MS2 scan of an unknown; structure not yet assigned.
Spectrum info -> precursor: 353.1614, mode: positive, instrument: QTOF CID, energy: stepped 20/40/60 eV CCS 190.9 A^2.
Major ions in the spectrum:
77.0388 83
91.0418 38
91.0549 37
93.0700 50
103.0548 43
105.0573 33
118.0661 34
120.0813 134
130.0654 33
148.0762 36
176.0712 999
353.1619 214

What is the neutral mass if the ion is [M+H-CH3OH]+? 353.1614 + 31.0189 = 384.1803 Da.
Note: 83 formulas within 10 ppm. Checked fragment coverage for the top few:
C13H24N10O2S -0.3 ppm, 100%
C17H25FN4O5 -1.5 ppm, 100%
C20H24N4O4 +1.5 ppm, 100%
C18H29N2O5P -2.8 ppm, 100%
Coverage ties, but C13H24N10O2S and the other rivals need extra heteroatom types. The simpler C20H24N4O4 is right (+1.5 ppm; RDBE 11).
The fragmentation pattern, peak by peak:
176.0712 C10H10NO2+, loss of C9H11N3O
148.0762 C9H10NO+, loss of C10H11N3O2
120.0813 C8H10N+, loss of C11H11N3O3
118.0661 C8H8N+, loss of C11H13N3O3
103.0548 C8H7+, loss of C11H14N4O3
91.0418 C6H5N+, loss of C13H16N3O3
77.0388 C6H5+, loss of C13H16N4O3; phenyl
For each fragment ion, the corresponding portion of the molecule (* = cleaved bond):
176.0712 *C(=O)c1[nH]c(C)c(C(*)=O)c1CCC
120.0813 *c1[nH]c(C)c(*)c1CCC
91.0418 *Nc1cccc(*)c1
77.0388 *c1cccc(*)c1
The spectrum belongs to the C20H24N4O4 compound CCCc1c(C(=O)Nc2cccc(N3CCNC3=O)c2)[nH]c(C)c1C(=O)OC.
